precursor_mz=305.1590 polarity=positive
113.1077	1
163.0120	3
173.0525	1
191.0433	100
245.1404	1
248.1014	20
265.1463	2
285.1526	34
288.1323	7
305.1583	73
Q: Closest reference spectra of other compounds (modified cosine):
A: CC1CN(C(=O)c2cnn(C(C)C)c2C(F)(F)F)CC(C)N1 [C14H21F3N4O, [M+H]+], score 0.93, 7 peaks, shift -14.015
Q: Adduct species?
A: [M+H]+
Q: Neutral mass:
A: 304.1511
Q: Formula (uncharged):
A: C13H19F3N4O
Q: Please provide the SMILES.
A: CCn1ncc(C(=O)N2CC(C)NC(C)C2)c1C(F)(F)F
Q: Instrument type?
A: Bruker timsTOF Pro 2
Q: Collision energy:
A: 20 eV
Q: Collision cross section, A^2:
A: 169.9
